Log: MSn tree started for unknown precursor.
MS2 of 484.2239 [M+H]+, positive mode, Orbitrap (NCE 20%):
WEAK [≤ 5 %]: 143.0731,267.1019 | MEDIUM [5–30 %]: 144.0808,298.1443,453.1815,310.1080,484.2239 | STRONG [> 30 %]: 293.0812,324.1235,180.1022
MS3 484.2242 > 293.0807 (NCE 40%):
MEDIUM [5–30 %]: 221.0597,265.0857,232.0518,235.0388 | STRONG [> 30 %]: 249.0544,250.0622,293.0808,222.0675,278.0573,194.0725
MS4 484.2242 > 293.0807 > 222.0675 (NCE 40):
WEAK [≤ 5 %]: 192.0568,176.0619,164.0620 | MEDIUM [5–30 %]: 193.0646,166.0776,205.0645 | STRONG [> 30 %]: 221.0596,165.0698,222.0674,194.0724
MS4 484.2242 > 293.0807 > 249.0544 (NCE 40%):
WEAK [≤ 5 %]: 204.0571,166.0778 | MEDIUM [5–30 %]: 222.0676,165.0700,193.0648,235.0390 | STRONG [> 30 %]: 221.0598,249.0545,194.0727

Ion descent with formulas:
C29H30N3O4+ -(C11H17N3)-> C18H13O4+ -(C2H4O)-> C16H9O3+
formula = C29H29N3O4
class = Organoheterocyclic compounds > Isoquinolines and derivatives > Isoquinolones and derivatives
smiles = COc1ccc(C2C(C(=O)NCCc3c[nH]c4ccccc34)c3ccccc3C(=O)N2C)cc1OC
